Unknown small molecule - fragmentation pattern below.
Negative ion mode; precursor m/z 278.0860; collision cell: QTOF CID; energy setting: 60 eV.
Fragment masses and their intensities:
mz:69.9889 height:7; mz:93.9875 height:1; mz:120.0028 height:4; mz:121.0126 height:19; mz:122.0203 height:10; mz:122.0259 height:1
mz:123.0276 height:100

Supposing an [M-H]- ion, M works out to 278.0860 + 1.0073 = 279.0933 Da.
Elemental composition C14H17NO3S (+1.3 ppm, RDBE 7), picked from 24 formulas within 10 ppm.
Peak-by-peak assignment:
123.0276 C7H7S-, loss of C7H9NO3
122.0203 C7H6S-, loss of C7H10NO3
121.0126 C7H5S-, loss of C7H11NO3
120.0028 C7H4S-, loss of C7H12NO3
Cleavage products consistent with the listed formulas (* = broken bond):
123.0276 *c1cc2c(s1)CCC2
122.0203 *c1cc2c(s1)CCC2
121.0126 *c1cc2c(s1)CCC2
The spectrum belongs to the C14H17NO3S compound O=C(NC1CCCC1C(=O)O)c1cc2c(s1)CCC2.
